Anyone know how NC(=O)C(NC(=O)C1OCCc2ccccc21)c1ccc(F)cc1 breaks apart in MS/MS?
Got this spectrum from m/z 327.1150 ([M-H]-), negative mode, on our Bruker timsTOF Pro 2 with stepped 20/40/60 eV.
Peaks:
m/z 95.0309 h 940; m/z 103.0554 h 199; m/z 131.0504 h 701; m/z 133.0663 h 163; m/z 150.0554 h 84; m/z 219.0771 h 61; m/z 284.1103 h 999; m/z 327.1150 h 597
Collision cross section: 175.9
